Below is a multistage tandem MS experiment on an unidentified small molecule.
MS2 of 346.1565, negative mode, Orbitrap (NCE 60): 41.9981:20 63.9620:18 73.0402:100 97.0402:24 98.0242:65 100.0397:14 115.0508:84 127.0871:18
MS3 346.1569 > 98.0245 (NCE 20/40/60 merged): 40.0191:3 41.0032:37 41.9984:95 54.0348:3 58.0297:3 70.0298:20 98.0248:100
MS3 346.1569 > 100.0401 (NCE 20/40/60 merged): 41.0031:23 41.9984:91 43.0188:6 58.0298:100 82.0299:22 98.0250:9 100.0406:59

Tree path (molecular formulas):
C18H21FN3O3- -(C14H17FN2O)-> C4H4NO2-
C18H21FN3O3- -(C14H15FN2O)-> C4H6NO2-
Adduct: [M-H]-
Formula: C18H22FN3O3
Smiles: N1(C(=O)C(Cc2c[nH]c3cc(F)ccc23)NC(C)=O)CCC(CO)C1
